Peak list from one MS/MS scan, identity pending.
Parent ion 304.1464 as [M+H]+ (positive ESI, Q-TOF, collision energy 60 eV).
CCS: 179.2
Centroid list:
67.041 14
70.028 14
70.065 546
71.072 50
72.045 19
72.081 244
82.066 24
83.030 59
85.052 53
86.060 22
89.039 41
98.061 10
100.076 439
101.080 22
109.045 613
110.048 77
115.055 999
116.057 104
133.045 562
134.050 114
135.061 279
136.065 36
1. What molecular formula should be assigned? C16H18FN3O2
2. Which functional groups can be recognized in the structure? tertiary amine, benzene ring, morpholine, aryl fluoride
3. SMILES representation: CN1CCOC(c2noc(C3(c4ccccc4F)CC3)n2)C1
